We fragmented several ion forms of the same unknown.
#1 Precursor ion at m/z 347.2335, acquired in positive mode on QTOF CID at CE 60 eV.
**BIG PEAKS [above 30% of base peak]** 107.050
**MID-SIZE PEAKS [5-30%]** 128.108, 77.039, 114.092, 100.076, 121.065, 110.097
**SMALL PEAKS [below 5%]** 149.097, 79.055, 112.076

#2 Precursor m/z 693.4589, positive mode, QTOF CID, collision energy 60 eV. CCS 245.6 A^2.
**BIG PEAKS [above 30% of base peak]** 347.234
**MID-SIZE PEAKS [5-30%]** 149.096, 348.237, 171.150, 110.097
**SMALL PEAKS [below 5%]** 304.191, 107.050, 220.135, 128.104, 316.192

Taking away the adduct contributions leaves 346.2262 from 347.2335 as [M+H]+, 346.2258 from 693.4589 as [2M+H]+.
Question: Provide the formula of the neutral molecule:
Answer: C20H30N2O3
Question: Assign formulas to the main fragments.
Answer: from the [2M+H]+ precursor, 347.234 C20H31N2O3+; 304.191 C18H26NO3+; 171.150 C9H19N2O+; 149.096 C10H13O+; 110.097 C7H12N+
Question: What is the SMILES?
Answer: CN1CCC2(CC1)CN(C(=O)C(C)(C)Cc1ccc(O)cc1)CCO2
